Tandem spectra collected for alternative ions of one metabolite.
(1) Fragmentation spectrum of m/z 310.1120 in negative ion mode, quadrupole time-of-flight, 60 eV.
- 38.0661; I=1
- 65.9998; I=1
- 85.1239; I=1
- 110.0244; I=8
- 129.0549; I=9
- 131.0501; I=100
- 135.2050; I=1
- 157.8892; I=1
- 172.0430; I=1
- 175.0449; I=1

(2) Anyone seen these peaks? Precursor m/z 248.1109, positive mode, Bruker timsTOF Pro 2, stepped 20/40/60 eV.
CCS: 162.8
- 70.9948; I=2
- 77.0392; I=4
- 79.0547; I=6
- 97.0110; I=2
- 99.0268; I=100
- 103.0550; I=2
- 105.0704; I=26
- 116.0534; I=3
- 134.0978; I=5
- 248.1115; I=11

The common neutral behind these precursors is 265.1138 from 310.1120 as [M+HCOO]-; 265.1142 from 248.1109 as [M+H-H2O]+.
FORMULA: C14H19NO2S
FRAGMENTS: from the [M+HCOO]- precursor, 131.0501 C9H7O-
SMILES: Cc1ccc(CC(=O)NCC2(O)CCSC2)cc1
